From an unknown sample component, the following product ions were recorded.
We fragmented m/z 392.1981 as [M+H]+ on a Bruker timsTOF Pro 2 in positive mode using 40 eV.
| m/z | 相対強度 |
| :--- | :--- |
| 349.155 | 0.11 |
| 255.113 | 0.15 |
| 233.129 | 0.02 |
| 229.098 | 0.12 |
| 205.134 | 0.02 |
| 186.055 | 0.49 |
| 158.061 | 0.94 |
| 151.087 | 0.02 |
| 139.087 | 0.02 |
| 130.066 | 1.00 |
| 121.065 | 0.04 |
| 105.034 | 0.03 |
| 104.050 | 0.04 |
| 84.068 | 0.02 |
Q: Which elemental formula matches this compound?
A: C23H25N3O3
Q: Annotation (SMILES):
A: Cc1nc(-c2ccccc2)oc1C(=O)N1CCN(CCOc2ccccc2)CC1
